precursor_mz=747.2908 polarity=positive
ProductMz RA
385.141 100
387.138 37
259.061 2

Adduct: [2M+Na]+
Neutral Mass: 362.1510
Formula: C18H23ClN4O2
Instrument: Bruker timsTOF Pro 2
Collision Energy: 40 eV
Ccs: 260.9
